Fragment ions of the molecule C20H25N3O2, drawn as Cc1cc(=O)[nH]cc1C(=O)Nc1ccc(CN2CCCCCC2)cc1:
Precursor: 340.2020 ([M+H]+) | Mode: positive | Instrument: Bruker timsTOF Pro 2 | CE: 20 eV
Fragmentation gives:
241.0977 100 C14H13N2O2+
106.0659 37 C7H8N+
136.0401 19 C7H6NO2+
100.1128 10 C6H14N+
340.2027 10 C20H26N3O2+
